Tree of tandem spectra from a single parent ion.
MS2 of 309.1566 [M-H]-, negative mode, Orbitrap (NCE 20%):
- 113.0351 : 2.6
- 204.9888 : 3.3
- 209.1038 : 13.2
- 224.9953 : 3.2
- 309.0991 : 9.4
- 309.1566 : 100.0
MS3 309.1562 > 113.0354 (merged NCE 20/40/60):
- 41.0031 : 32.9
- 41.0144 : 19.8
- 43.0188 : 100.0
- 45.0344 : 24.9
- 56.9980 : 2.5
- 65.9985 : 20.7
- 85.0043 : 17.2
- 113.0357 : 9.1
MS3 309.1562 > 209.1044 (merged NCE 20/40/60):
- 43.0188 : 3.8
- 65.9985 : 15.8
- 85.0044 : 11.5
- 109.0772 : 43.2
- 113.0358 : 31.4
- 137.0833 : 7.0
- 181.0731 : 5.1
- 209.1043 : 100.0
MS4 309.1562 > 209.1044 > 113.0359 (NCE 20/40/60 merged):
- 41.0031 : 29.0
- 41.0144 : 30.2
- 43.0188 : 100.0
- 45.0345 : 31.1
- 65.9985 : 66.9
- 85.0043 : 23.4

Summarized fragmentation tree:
C14H21N4O4- -(C5H8O2)-> C9H13N4O2-
formula: C14H22N4O4
smiles: CCCOCC(=O)N1CCCC1c1n[nH]nc1C(=O)OCC
